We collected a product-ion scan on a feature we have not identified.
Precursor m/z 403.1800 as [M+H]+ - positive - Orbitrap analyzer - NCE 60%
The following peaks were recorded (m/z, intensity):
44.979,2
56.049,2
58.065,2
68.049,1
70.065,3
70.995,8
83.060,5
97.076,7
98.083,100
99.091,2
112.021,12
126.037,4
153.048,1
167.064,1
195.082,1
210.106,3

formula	C20H26N4O3S
groups	ester, amide, tertiary amine, benzene ring, piperazine, thiazole
smiles	CCOC(=O)c1ccccc1NC(=O)CN1CCN(Cc2csc(C)n2)CC1
